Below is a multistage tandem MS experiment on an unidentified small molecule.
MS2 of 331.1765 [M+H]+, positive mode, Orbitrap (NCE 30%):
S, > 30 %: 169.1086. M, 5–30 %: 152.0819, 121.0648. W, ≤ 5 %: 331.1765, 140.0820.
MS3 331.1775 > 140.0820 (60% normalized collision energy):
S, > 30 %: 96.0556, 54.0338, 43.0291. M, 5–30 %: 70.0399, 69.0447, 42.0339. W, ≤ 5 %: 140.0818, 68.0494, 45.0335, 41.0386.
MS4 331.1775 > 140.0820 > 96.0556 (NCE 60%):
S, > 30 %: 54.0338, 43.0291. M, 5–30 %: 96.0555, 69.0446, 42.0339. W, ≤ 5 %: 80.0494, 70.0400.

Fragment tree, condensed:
C17H23N4O3+ -(C11H13NO2)-> C6H10N3O+ -(C2H4O)-> C4H6N3+
formula	C17H22N4O3
smiles	c1(CCC(=O)NCc2nnc3n2CCOCC3)ccccc1OC
